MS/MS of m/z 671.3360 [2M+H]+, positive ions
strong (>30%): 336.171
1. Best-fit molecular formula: C20H21N3O2
2. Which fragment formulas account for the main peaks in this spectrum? 336.171 C20H22N3O2+
3. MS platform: Bruker timsTOF Pro 2
4. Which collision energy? 20 eV
5. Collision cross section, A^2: 236.5
